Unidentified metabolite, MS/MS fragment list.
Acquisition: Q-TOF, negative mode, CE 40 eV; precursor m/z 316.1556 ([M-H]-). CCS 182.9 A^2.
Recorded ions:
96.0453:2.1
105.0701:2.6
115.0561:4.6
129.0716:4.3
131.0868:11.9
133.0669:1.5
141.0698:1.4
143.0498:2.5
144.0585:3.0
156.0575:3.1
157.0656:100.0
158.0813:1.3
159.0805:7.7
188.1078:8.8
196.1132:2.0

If [M-H]- is correct, the neutral compound is 316.1556 + 1.0073 = 317.1629 Da.
Elemental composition C18H23NO4 (+0.5 ppm, RDBE 8), picked from 26 formulas within 10 ppm.
Fragment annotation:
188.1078 C12H14NO-, loss of C6H8O3
159.0805 C11H11O-, loss of C7H11NO3
157.0656 C11H9O-, loss of C7H13NO3
131.0868 C10H11-, loss of C8H11NO4
115.0561 C9H7-, loss of C9H15NO4
Fragment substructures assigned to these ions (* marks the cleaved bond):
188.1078 *CN(*)C(=O)C1CC1c1ccccc1C
159.0805 *C(=O)C1CC1c1ccccc1C
157.0656 *C(=O)C1CC1c1ccccc1C
131.0868 *C1CC1c1ccccc1C
The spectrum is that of 2-{1-[2-(2-methylphenyl)cyclopropyl]-N-(oxan-4-yl)formamido}acetic acid, C18H23NO4, SMILES c1ccc(C)c(C2CC2C(=O)N(CC(=O)O)C2CCOCC2)c1.
